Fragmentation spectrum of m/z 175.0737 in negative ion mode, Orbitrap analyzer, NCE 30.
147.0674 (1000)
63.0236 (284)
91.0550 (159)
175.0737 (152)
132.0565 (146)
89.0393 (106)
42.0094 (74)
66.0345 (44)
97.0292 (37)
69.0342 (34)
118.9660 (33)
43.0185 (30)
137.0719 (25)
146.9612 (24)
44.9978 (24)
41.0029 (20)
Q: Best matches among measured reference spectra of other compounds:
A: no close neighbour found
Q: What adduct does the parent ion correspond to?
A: [M-H]-
Q: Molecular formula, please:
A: C7H8N6
Q: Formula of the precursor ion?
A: C7H7N6-
Q: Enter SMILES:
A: C1Cc2[nH]nc(-c3nn[nH]n3)c2C1
